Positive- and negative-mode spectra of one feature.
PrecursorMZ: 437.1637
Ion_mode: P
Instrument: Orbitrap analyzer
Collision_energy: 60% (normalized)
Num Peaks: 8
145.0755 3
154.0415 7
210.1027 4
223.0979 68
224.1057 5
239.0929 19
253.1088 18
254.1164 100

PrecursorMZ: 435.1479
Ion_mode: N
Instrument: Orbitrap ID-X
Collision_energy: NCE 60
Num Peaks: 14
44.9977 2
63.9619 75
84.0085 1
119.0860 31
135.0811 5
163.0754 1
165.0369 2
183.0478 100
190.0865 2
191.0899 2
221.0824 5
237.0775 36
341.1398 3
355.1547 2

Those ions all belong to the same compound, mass 436.1564 from 437.1637 as [M+H]+, 436.1552 from 435.1479 as [M-H]-.
Determine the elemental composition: C23H24N4O3S. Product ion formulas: from the [M+H]+ precursor, 253.1088 C14H13N4O+, 239.0929 C13H11N4O+, 223.0979 C13H11N4+, 210.1027 C13H12N3+. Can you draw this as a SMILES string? COc1ccc2nc(-c3ccc(C)c(NS(=O)(=O)c4cc(C)c(C)cc4C)c3)cn2n1.
